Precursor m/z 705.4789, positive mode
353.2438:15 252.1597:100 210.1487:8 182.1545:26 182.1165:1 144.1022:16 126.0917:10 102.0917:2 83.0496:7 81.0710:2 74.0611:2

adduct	[2M+H]+
formula	C19H32N2O4
rdbe	5
smiles	CC(C)(C)C(=O)NC1CCC(C(=O)N2CCOC3(CCOC3)C2)CC1
instrument	Bruker timsTOF Pro 2
collision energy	60 eV
ccs	277.9
